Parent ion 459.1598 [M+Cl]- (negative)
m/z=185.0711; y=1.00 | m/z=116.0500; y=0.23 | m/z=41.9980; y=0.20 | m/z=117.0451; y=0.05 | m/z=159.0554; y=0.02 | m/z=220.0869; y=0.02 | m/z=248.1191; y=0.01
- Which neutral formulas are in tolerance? C26H24N4O2 (+1.1 ppm), C12H30F2N6O6S (-2.7 ppm), C16H25FN10OS (-3.2 ppm); 70 CHNOPSFCl formulas within 5 ppm
- Based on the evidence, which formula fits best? C26H24N4O2
- Determine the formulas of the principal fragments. 185.0711 C11H9N2O-; 116.0500 C8H6N-; 41.9980 CNO-
- Are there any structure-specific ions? 41.9980 = cyanate
- Which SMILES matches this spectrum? COCCn1c(C(=O)NC(c2ccccc2)c2nc3ccccc3[nH]2)cc2ccccc21
- What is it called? N-[1H-benzimidazol-2-yl(phenyl)methyl]-1-(2-methoxyethyl)-1H-indole-2-carboxamide
- Instrument: Orbitrap ID-X
- Collision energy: NCE 60%
